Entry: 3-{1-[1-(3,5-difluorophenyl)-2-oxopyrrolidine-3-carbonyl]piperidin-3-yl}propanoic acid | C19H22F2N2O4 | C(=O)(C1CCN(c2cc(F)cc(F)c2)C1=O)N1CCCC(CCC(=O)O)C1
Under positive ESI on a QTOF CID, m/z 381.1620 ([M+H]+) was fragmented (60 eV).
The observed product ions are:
(96.0818, 100)
(140.1081, 45)
(140.0314, 25)
(168.0628, 17)
(153.0393, 14)
(196.0580, 9)
(113.0208, 7)
(141.0517, 3)
(224.0524, 3)
(148.0564, 3)
(80.0513, 3)
(112.1127, 3)
(81.0584, 3)
(141.0305, 2)
(79.0557, 2)
(95.0866, 2)
Ion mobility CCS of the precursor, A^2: 188.1
